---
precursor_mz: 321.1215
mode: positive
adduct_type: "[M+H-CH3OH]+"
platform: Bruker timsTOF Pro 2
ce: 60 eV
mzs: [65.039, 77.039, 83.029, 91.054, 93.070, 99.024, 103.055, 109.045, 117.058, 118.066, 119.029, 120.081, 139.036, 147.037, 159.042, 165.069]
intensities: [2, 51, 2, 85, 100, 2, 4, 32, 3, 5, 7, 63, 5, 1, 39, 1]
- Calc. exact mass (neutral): 352.1399
- Precursor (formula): C17H16F3N2O+
- Can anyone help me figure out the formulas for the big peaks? 159.042 C8H6F3+, 120.081 C8H10N+, 119.029 C8H4F+, 118.066 C8H8N+, 109.045 C7H6F+, 93.070 C7H9+, 91.054 C7H7+, 77.039 C6H5+
- Peak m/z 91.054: C7H7+
- The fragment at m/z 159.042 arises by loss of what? C9H10N2O
- Diagnostic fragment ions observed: 91.054 = benzyl/tropylium, 77.039 = phenyl
- State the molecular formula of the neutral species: C18H19F3N2O2
- What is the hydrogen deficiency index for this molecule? 9
- Notes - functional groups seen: methoxy, urea, benzene ring, trifluoromethyl
- Top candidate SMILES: COCc1ccccc1CNC(=O)NCc1cccc(C(F)(F)F)c1
- Record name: 3-{[2-(methoxymethyl)phenyl]methyl}-1-{[3-(trifluoromethyl)phenyl]methyl}urea
